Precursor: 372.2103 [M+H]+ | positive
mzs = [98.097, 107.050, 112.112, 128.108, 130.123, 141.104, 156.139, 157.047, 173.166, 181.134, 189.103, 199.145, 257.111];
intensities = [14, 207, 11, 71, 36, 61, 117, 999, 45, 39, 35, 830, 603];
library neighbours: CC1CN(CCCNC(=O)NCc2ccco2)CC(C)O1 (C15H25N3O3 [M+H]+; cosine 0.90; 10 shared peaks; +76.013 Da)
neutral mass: 371.2020
formula: C18H27F2N3O3
fragments: 257.111 C12H15F2N2O2+, 199.145 C10H19N2O2+, 157.047 C8H7F2O+
groups: tertiary amine; urea; benzene ring; morpholine
smiles: CC1CN(CCCNC(=O)NCc2ccc(OC(F)F)cc2)CC(C)O1
instrument: Bruker timsTOF Pro 2
collision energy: 40 eV
ccs: 183.8
